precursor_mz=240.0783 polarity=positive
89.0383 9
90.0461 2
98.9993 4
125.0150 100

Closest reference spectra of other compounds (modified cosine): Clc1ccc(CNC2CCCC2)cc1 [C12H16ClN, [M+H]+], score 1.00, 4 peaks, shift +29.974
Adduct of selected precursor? [M+H]+
What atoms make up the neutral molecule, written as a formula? C12H14ClNO2
Ion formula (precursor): C12H15ClNO2+
Assign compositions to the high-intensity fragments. 125.0150 C7H6Cl+; 89.0383 C7H5+
Substructures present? carboxylic acid; tertiary amine; benzene ring; pyrrolidine; aryl chloride
SMILES: O=C(O)C1CCCN1Cc1ccc(Cl)cc1
MS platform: Orbitrap ID-X
Collision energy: NCE 60
